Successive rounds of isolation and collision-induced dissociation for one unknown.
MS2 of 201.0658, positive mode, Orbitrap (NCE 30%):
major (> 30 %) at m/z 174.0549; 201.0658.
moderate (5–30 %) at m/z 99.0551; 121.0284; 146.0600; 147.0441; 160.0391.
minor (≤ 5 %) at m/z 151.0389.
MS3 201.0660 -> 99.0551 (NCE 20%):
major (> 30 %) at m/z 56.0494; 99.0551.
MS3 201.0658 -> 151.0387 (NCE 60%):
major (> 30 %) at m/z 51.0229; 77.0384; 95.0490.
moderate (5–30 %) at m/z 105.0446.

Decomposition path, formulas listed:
C11H9N2O2+ -(C7H2O)-> C4H7N2O+
How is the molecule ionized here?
[M+H-H2O]+
Suggest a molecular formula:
C11H10N2O3
Suggested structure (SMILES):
Cn1cc(Oc2ccccc2C(=O)O)cn1
